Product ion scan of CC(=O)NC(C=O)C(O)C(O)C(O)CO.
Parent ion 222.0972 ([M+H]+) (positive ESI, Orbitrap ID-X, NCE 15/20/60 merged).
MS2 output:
m/z|Relative intensity|ion
126.055|1000|C6H8NO2+
144.065|790|C6H10NO3+
186.076|677|C8H12NO4+
84.044|660|C4H6NO+
138.055|555|C7H8NO2+
204.087|465|C8H14NO5+
96.044|408|C5H6NO+
60.044|277|C2H6NO+
168.065|217|C8H10NO3+
98.060|202|C5H8NO+
43.018|164|C2H3O+
69.033|131|C4H5O+
81.033|125|
97.028|114|C5H5O2+
56.049|111|C3H6N+
53.038|98|
